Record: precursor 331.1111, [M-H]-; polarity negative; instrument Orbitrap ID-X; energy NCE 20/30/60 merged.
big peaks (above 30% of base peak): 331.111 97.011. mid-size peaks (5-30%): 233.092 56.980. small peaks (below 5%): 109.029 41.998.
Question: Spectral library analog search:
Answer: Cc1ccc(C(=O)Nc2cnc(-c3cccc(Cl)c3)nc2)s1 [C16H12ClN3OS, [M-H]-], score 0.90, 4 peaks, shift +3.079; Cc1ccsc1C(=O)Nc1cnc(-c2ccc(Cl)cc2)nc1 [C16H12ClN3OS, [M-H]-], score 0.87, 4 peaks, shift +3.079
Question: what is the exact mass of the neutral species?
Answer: 332.1195
Question: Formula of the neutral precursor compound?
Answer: C17H20N2O3S
Question: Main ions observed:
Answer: 233.092 C12H13N2O3-; 109.029 C6H5O2-; 97.011 C5H5S-; 41.998 CNO-
Question: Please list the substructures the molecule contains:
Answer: amide; piperidine; furan; thiophene
Question: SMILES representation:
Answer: Cc1csc(C(=O)NCC2CCN(C(=O)c3ccoc3)CC2)c1
